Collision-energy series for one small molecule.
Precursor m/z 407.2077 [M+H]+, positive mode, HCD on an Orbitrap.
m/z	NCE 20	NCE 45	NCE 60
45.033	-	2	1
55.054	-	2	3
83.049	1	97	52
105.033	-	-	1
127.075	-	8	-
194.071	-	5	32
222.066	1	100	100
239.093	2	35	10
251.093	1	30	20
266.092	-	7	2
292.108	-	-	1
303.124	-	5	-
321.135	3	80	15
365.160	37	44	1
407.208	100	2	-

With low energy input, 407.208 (C23H27N4O3+) is the prominent product ion; with high energy input, 222.066 (C13H8N3O+) is.
FRAGMENTS	365.160 C20H21N4O3+; 321.135 C18H17N4O2+; 251.093 C14H11N4O+; 222.066 C13H8N3O+; 194.071 C12H8N3+; 83.049 C5H7O+
FORMULA	C23H26N4O3
CLASS	Piperidines
SMILES	CC(C)n1c(-c2cccc(C(=O)N3CCC4(CC3)OCCO4)c2)nc2cccnc21
